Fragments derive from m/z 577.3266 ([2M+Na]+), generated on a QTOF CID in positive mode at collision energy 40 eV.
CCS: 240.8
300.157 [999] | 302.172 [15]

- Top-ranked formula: C16H23NO3
- Write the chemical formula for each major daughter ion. 300.157 C16H23NNaO3+
- Unsaturation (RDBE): 6
